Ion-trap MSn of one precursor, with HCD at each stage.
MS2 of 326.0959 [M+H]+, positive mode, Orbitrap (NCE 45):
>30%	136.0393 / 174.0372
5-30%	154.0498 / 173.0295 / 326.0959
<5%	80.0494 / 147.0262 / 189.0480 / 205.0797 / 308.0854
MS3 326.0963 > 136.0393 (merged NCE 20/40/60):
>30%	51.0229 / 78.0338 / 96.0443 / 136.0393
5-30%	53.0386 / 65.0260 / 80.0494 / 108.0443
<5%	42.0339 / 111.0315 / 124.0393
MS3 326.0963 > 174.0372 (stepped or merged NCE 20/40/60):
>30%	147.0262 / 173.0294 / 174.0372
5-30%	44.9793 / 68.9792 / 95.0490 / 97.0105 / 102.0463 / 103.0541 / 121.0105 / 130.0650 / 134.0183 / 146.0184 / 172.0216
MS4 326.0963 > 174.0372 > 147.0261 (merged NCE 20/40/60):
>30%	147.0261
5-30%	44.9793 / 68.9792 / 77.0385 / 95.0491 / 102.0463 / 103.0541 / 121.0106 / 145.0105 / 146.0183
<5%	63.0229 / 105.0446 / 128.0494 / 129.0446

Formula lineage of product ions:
C17H16N3O2S+ -(C10H10N2S)-> C7H6NO2+
C17H16N3O2S+ -(C7H8N2O2)-> C10H8NS+ -(CHN)-> C9H7S+
Q: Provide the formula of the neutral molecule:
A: C17H15N3O2S
Q: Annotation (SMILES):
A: COc1ncccc1C(=O)NCc1cncc(-c2ccsc2)c1
